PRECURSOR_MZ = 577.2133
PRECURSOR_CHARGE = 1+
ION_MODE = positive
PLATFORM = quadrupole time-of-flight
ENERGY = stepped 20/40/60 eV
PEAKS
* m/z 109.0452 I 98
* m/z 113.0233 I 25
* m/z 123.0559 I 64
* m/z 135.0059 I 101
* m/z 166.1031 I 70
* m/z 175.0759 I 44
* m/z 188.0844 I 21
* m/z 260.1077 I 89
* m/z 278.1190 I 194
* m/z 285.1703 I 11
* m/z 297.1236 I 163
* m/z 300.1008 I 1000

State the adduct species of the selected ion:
[2M+Na]+
From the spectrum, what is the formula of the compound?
C15H16FNO3
Formula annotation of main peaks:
300.1008 C15H16FNNaO3+; 260.1077 C15H15FNO2+; 166.1031 C10H13FN+; 109.0452 C7H6F+
Can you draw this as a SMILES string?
O=C(O)C1CC1C(=O)N(Cc1cccc(F)c1)C1CC1
